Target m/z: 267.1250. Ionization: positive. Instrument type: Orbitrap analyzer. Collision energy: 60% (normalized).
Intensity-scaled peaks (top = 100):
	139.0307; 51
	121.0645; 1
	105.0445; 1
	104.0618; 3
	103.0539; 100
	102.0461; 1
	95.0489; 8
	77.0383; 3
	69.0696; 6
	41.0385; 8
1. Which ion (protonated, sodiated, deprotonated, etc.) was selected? [M+H]+
2. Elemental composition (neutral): C14H19ClN2O
3. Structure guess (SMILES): O=C(NCCc1cccc(Cl)c1)NCC1CCC1
